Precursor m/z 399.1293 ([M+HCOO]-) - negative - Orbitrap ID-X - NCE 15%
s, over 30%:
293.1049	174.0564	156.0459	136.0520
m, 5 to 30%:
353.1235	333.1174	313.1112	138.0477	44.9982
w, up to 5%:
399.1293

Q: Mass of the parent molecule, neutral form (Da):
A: 354.1304
Q: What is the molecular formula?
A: C16H17F3N4O2
Q: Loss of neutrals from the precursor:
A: CH2O2 (formic acid from the adduct) to 353.1235
Q: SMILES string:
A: C(=O)(NCc1nccn1CC(F)(F)F)NC1c2ccccc2CC1O
